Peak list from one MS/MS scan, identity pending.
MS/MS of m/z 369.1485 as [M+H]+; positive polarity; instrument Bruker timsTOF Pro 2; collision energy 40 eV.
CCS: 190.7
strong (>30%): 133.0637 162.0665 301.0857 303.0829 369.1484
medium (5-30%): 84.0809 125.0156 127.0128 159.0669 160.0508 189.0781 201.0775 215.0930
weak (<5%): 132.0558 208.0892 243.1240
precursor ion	C20H22ClN4O+
fragments	301.0857 C15H14ClN4O+, 162.0665 C8H8N3O+, 125.0156 C7H6Cl+
formula	C20H21ClN4O
groups	amide; benzene ring; pyridine; imidazole; aryl chloride
name	N-[(2-chlorophenyl)methyl]-N-cyclopentyl-3-methyl-3H-imidazo[4,5-b]pyridine-6-carboxamide
smiles	Cn1cnc2cc(C(=O)N(Cc3ccccc3Cl)C3CCCC3)cnc21
